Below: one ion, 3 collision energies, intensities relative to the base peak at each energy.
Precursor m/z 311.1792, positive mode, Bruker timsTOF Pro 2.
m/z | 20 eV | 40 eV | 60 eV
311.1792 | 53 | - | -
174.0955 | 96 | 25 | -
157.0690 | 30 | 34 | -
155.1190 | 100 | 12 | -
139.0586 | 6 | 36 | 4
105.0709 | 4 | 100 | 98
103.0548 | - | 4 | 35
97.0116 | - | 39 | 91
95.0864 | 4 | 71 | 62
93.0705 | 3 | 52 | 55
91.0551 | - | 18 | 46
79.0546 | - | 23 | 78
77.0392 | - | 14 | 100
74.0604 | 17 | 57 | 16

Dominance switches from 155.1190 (C8H15N2O+) to 77.0392 (C6H5+) across the collision energy range.
ADDUCT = [M+H]+
FRAGMENTS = 174.0955 C8H16NOS+, 157.0690 C8H13OS+, 155.1190 C8H15N2O+, 139.0586 C8H11S+, 105.0709 C8H9+, 97.0116 C5H5S+, 95.0864 C7H11+, 93.0705 C7H9+
FORMULA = C16H26N2O2S
SMILES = O=C(NCC1CC=CCC1)NC1CCOC2(CCSC2)C1
